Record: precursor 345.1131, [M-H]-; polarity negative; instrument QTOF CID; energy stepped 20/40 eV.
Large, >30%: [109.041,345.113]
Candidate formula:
C17H19ClN4O2
Identify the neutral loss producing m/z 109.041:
C12H13ClN2O
Substructures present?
amide, aniline nitrogen, benzene ring, pyrrolidine, aryl chloride
Give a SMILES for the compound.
C1(CNC(=O)c2ccc(=O)n(C)n2)CCN(c2ccc(Cl)cc2)C1
